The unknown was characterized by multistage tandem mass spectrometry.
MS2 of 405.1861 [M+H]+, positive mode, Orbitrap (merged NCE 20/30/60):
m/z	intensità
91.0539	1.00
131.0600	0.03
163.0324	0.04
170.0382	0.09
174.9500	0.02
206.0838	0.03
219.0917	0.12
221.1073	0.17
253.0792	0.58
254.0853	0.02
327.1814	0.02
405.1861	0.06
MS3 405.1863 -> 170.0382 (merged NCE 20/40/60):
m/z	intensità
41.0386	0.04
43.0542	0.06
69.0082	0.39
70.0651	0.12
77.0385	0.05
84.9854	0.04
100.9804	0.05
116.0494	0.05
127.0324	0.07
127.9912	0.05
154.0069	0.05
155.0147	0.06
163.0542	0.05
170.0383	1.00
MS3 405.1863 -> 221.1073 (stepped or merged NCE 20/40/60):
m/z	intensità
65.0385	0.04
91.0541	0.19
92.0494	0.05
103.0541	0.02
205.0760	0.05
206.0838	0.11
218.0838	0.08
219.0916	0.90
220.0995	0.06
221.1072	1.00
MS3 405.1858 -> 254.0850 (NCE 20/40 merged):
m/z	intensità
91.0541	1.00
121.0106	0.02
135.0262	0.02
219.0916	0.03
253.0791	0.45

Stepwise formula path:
C22H25N6S+ -(C7H12N4S)-> C15H13N2+
Anyone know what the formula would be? C22H24N6S. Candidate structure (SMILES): c1ccc(Cn2c(CSc3nnnn3C3CCCCC3)nc3ccccc32)cc1.
